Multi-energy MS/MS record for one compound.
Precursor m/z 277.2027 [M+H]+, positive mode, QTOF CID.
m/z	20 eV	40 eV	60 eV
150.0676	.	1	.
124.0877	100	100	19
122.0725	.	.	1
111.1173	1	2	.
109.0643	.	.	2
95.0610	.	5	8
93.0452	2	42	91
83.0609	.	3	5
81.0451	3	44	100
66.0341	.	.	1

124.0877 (C6H10N3+) is most intense at low collision energy but is overtaken by 81.0451 (C4H5N2+) at high collision energy.
Q: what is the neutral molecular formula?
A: C15H24N4O
Q: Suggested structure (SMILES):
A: CC1CCCC(C)C1NC(=O)N(C)Cc1cnccn1
Q: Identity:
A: 3-(2,6-dimethylcyclohexyl)-1-methyl-1-[(pyrazin-2-yl)methyl]urea
